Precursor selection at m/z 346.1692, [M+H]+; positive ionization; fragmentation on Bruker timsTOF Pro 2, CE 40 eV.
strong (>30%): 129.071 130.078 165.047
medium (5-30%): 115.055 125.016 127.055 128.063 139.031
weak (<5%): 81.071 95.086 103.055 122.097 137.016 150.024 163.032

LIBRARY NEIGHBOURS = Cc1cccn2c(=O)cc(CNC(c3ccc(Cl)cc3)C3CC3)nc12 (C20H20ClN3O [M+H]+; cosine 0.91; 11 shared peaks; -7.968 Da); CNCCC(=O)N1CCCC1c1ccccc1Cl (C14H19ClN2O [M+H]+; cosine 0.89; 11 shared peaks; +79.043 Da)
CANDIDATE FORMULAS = C14H21F2N5O3 (+2.0 ppm), C19H24ClN3O (+3.3 ppm), C14H30ClFNO3P (-4.8 ppm), C17H20FN5O2 (+5.3 ppm), C17H28FNOS2 (+6.6 ppm); 48 CHNOPSFCl formulas within 10 ppm
FORMULA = C19H24ClN3O
RDBE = 9
SMILES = N#CC1CCC(CNC(=O)NC2CC(c3ccc(Cl)cc3)C2)CC1
